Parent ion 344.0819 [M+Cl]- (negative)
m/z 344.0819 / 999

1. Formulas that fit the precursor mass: C14H16FN3O4 (0.0 ppm), C15H20NO4P (-1.6 ppm), C16H20ClNO3 (-2.2 ppm); 20 CHNOPSFCl formulas within 5 ppm
2. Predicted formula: C16H20ClNO3
3. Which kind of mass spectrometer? Orbitrap ID-X
4. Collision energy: merged NCE 15/20/60
